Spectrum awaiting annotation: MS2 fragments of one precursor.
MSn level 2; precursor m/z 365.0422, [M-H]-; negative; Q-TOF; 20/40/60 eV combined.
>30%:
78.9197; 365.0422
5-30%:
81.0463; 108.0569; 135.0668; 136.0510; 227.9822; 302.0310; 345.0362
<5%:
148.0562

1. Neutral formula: C15H16BrFN4O
2. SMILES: Cn1nccc1CNC(=O)N1CCc2c(Br)ccc(F)c2C1
